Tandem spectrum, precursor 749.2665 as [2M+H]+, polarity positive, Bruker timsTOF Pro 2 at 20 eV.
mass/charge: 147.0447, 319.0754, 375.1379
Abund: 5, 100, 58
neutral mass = 374.1300
formula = C19H22N2O4S
smiles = CC(C)(C)NS(=O)(=O)c1cccc(NC(=O)c2ccc3c(c2)CCO3)c1
name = N-[3-(tert-butylsulfamoyl)phenyl]-2,3-dihydro-1-benzofuran-5-carboxamide
